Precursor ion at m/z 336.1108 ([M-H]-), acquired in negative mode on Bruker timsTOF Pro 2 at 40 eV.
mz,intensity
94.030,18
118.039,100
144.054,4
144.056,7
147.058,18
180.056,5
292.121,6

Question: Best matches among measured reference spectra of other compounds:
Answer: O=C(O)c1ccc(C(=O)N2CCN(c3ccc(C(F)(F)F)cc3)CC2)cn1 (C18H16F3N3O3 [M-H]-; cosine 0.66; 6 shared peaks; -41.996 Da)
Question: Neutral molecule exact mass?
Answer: 337.1175
Question: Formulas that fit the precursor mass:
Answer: C9H17ClFN9O2 (+0.9 ppm), C17H15N5O3 (+1.7 ppm), C15H17F2N5S (+2.4 ppm), C17H20FNO3S (+9.7 ppm); 60 CHNOPSFCl formulas within 10 ppm
Question: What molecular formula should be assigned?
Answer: C17H15N5O3
Question: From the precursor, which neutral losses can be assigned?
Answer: CO2 (carbon dioxide) to 292.121
Question: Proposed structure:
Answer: N#Cc1cccnc1N1CCN(C(=O)c2ccc(C(=O)O)nc2)CC1
